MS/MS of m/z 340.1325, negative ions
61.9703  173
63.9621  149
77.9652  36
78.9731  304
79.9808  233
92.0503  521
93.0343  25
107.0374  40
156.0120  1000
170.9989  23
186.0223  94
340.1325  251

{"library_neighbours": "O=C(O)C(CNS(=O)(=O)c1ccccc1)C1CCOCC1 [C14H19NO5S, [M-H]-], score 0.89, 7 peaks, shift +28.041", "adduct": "[M-H]-", "formula": "C15H23N3O4S", "smiles": "CCN1CCCC1CNC(=O)c1cc(S(N)(=O)=O)ccc1OC", "name": "Levosulpiride", "instrument": "Orbitrap ID-X, MSn scans merged into one pseudo-MS2", "collision_energy": "stepped or merged NCE 20/30/40/45/60"}
